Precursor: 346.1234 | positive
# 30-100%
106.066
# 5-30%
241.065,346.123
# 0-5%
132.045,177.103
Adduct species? [M+H]+
Candidate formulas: C14H26ClF2NS2 (-0.6 ppm), C10H25ClN5O2PS (+1.8 ppm), C17H19N3O3S (+4.1 ppm), C11H19ClF3N5O2 (-5.3 ppm); 70 CHNOPSFCl formulas within 10 ppm
Formula: C17H19N3O3S
Composition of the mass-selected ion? C17H20N3O3S+
Label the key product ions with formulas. 241.065 C10H13N2O3S+, 132.045 C8H6NO+, 106.066 C7H8N+
Propose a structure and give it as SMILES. CCN(C(C)c1cccnc1)S(=O)(=O)Cc1noc2ccccc12
Which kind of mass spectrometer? Bruker timsTOF Pro 2
Collision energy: 20 eV
CCS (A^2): 171.5
